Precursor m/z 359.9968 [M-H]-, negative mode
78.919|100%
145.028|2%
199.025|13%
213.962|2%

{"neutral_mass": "361.0038", "formula": "C13H11BrF3N3O", "fragments": "78.919 Br-", "diagnostic_ions": "78.919 = bromide", "smiles": "CCc1n[nH]c(NC(=O)c2cccc(C(F)(F)F)c2)c1Br", "instrument": "Bruker timsTOF Pro 2", "collision_energy": "40 eV", "ccs": "167.8"}
